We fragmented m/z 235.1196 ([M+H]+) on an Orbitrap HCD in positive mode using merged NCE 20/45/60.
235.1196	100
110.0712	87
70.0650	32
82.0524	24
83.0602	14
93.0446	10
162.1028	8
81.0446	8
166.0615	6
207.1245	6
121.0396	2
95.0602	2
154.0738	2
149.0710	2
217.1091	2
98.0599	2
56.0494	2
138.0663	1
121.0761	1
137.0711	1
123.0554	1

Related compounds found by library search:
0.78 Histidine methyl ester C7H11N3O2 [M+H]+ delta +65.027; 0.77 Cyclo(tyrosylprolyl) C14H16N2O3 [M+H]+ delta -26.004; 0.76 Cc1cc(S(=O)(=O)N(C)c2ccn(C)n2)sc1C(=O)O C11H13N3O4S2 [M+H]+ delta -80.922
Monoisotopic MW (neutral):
234.1117
Give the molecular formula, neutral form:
C11H14N4O2
What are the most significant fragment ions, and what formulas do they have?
166.0615 C7H8N3O2+; 162.1028 C9H12N3+; 110.0712 C5H8N3+; 93.0446 C5H5N2+; 83.0602 C4H7N2+; 82.0524 C4H6N2+; 81.0446 C4H5N2+; 70.0650 C4H8N+
Rings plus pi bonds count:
7
Compound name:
Cyclo(his-pro)
SMILES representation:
O=C1NC(Cc2cnc[nH]2)C(=O)N2CCCC12
